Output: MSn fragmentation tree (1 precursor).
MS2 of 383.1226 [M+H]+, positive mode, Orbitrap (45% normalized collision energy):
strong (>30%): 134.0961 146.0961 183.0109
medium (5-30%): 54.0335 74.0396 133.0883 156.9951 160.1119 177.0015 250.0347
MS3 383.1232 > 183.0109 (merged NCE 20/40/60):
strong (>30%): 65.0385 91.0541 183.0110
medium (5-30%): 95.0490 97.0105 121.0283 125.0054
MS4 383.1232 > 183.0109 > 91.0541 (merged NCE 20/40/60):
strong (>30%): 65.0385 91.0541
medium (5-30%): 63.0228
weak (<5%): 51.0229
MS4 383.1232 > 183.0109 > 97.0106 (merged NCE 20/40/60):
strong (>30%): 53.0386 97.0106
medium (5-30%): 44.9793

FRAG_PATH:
C18H21F2N2O3S+ -(C10H14F2N2)-> C8H7O3S+ -(CO3S)-> C7H7+
C18H21F2N2O3S+ -(C10H14F2N2)-> C8H7O3S+ -(C3H2O3)-> C5H5S+
- Suggest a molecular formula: C18H20F2N2O3S
- Elucidated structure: CN1CCN(S(=O)(=O)c2ccccc2OC(F)F)C(c2ccccc2)C1
